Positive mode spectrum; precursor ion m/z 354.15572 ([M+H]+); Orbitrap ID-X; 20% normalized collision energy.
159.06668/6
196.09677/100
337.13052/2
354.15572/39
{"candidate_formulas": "C15H23ClF3N3O (+0.8 ppm), C18H19N5O3 (-1.0 ppm), C13H19F4N5O2 (+2.7 ppm); 25 CHNOPSFCl formulas within 5 ppm", "formula": "C18H19N5O3", "precursor_ion": "C18H20N5O3+", "smiles": "COc1cc(OC)c(C2N=C(N)Nc3nc4ccccc4n32)cc1OC"}
